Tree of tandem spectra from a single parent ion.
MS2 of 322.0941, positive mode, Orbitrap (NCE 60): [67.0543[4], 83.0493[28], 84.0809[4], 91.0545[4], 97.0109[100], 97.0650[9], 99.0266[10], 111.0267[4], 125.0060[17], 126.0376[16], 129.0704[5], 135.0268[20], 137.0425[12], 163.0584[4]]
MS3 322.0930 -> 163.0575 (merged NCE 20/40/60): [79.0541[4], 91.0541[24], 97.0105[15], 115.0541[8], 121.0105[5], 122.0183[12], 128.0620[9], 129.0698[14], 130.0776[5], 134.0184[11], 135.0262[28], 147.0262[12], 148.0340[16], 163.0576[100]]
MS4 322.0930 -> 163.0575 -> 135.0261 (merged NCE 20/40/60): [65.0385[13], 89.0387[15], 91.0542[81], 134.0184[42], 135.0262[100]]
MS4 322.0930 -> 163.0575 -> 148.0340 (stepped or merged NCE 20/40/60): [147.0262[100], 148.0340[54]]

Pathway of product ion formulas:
C16H20NO2S2+ -(C6H9NO2S)-> C10H11S+ -(C2H4)-> C8H7S+
C16H20NO2S2+ -(C6H9NO2S)-> C10H11S+ -(CH3)-> C9H8S+
Ion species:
[M+H]+
Based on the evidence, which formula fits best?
C16H19NO2S2
Elucidated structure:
c1ccsc1C1(CNC(=O)Cc2cccs2)CCOCC1
